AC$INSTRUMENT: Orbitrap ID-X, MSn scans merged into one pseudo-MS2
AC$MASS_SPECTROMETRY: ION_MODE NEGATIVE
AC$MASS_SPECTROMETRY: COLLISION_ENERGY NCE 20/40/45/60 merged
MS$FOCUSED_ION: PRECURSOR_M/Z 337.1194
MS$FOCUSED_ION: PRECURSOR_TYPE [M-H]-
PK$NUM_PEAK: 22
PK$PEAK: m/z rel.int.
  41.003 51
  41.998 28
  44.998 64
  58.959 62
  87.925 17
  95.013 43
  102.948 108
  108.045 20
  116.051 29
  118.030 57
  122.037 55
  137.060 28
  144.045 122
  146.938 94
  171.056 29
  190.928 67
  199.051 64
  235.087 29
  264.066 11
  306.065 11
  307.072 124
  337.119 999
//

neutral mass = 338.1267
formula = C19H18N2O4
fragments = 307.072 C17H11N2O4-, 199.051 C11H7N2O2-, 144.045 C9H6NO-, 122.037 C7H6O2-, 118.030 C7H4NO-
smiles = COc1cc(OC)cc(C(=O)NCc2ccc(-c3ccoc3)nc2)c1
